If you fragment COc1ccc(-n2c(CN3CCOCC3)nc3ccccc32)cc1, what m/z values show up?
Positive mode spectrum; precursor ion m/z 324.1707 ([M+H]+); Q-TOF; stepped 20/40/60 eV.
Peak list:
strong (>30%): 206.085 237.103 324.172
medium (5-30%): 100.076 193.077 194.084 222.080
CCS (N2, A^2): 181.8
